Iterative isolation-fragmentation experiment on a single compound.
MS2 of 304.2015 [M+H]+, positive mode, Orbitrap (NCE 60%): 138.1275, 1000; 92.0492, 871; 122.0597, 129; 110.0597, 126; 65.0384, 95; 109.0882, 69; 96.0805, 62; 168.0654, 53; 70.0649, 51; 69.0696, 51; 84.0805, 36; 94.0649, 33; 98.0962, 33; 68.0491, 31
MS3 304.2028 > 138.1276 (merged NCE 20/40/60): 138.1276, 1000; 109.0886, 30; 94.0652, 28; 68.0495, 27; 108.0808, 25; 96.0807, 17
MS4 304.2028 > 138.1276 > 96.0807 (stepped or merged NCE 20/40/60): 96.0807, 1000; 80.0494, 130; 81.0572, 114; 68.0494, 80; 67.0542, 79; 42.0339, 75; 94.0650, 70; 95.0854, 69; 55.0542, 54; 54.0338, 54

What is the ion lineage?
C17H26N3O2+ -(C8H10N2O2)-> C9H16N+ -(C3H6)-> C6H10N+
1. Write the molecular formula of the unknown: C17H25N3O2
2. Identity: N-[(1-cyclopropylpiperidin-4-yl)methyl]-3-methoxy-5-methylpyridine-2-carboxamide
3. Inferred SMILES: COc1cc(C)cnc1C(=O)NCC1CCN(C2CC2)CC1
